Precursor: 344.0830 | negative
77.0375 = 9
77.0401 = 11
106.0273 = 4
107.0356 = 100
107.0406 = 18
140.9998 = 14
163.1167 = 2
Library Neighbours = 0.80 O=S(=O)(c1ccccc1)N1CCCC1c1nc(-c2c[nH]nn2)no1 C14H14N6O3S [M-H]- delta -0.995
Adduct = [M-H]-
Candidate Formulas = C15H15N5O3S (+2.1 ppm), C12H19ClF3N3OS (+3.9 ppm), C8H15F3N7O3P (-6.8 ppm), C13H20ClF3NO2P (+8.8 ppm); 87 CHNOPSFCl formulas within 10 ppm
Formula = C15H15N5O3S
Fragments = 107.0356 C4H3N4-; 77.0401 C6H5-
Smiles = O=S(=O)(c1ccccc1)N1CCCC1c1nc(-c2cc[nH]n2)no1
Instrument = Bruker timsTOF Pro 2
Collision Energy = 40 eV
Ccs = 172.4
